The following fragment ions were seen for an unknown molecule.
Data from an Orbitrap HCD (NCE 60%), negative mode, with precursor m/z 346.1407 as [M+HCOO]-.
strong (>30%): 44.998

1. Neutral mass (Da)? 301.1426
2. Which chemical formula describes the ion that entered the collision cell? C17H20N3O5-
3. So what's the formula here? C16H19N3O3
4. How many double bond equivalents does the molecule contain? 9
5. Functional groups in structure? urea; pyridine; furan
6. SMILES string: O=C(NCc1cncc(-c2ccoc2)c1)NC1CCOCC1
